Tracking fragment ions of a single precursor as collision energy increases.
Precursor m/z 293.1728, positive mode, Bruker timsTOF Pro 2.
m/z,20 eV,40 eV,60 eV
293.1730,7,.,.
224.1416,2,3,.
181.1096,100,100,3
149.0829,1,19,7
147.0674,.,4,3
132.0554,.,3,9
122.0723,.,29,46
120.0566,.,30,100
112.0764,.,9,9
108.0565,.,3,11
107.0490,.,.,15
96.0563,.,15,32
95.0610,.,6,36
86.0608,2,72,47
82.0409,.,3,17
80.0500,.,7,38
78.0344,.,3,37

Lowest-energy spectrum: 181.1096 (C8H13N4O+) on top. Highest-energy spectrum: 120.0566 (C6H6N3+) on top.
{"adduct": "[M+H]+", "formula": "C13H20N6O2", "smiles": "COC1CC(c2ncn[nH]2)N(Cc2noc(C(C)C)n2)C1", "name": "3-{[(2S,4R)-4-methoxy-2-(1H-1,2,4-triazol-5-yl)pyrrolidin-1-yl]methyl}-5-(propan-2-yl)-1,2,4-oxadiazole"}
